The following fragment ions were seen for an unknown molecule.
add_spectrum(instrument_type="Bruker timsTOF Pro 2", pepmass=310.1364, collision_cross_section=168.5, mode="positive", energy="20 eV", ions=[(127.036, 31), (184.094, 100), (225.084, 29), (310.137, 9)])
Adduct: [M+H]+
Precursor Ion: C15H18F2N3O2+
Formula: C15H17F2N3O2
Rdbe: 8
Groups: amide; tertiary amine; benzene ring; aryl fluoride
Smiles: Cc1cc(NC(=O)C(C)N(C)Cc2ccc(F)cc2F)on1
